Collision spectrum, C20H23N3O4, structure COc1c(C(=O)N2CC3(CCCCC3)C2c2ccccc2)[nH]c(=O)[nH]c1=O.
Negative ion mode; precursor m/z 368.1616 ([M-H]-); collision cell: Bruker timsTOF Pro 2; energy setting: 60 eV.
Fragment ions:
Product m/z | 81.010 | 81.994 | 98.012 | 109.005 | 110.012 | 110.996 | 115.043 | 126.007 | 141.047 | 152.995 | 154.004 | 158.048 | 180.005 | 181.014 | 184.051 | 185.037 | 185.058 | 186.043 | 213.030
rel. int. | 10 | 3 | 43 | 5 | 19 | 2 | 2 | 100 | 22 | 12 | 2 | 19 | 15 | 4 | 2 | 8 | 3 | 25 | 3
CCS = 193.3
